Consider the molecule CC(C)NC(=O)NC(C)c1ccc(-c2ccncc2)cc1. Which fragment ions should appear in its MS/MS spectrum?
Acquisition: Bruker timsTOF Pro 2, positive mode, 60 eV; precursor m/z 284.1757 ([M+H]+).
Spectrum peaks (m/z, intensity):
{"MZ": [154.066, 155.074, 167.074, 181.077, 182.097, 183.093],
 "int": [222, 999, 64, 276, 662, 396],
 "ion": ["C11H8N+", "C11H9N+", "C12H9N+", "C12H9N2+", "C13H12N+", "C12H11N2+"]}
Ion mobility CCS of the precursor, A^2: 182.0
